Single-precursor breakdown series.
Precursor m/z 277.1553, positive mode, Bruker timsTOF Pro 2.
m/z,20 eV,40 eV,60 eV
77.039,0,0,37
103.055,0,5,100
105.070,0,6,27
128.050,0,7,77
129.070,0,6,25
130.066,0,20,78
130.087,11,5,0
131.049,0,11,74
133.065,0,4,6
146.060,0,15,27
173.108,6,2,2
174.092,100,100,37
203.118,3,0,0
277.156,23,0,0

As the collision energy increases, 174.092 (C11H12NO+) gives way to 103.055 (C8H7+) as the dominant ion.
Q: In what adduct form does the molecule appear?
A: [M+H]+
Q: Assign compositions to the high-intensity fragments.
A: 174.092 C11H12NO+, 146.060 C9H8NO+, 131.049 C9H7O+, 130.087 C6H12NO2+, 130.066 C9H8N+, 129.070 C10H9+, 128.050 C9H6N+, 105.070 C8H9+
Q: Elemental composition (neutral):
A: C15H20N2O3
Q: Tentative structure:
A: C(=O)(COCC)NCCN1CCc2ccccc2C1=O
